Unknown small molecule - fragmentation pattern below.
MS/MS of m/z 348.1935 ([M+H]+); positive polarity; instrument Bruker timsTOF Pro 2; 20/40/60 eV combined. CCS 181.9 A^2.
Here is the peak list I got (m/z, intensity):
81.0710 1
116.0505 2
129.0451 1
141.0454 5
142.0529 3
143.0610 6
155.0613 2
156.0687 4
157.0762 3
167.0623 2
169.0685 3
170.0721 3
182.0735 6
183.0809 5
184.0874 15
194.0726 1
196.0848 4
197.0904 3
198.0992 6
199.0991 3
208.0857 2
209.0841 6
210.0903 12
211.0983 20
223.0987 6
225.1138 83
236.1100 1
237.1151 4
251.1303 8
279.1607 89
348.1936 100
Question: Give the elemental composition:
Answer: C19H21N7
Question: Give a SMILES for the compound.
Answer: Cc1cc2nc(N3CCCC(Cn4cncn4)C3)c3ccccc3n2n1
